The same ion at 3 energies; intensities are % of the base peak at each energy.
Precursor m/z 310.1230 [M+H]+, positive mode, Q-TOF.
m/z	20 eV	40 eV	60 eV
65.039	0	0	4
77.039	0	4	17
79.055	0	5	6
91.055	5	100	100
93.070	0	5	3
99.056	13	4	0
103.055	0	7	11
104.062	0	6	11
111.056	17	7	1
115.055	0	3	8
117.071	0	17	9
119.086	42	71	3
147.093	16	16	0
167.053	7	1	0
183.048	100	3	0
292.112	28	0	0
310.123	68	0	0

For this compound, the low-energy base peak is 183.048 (C9H11O2S+) and the high-energy base peak is 91.055 (C7H7+).
{"fragments": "292.112 C14H18N3O2S+, 183.048 C9H11O2S+, 119.086 C9H11+, 117.071 C9H9+, 111.056 C5H7N2O+, 104.062 C8H8+, 103.055 C8H7+, 99.056 C4H7N2O+", "formula": "C14H19N3O3S", "smiles": "Cc1noc(CCNS(=O)(=O)c2ccc(C(C)C)cc2)n1"}
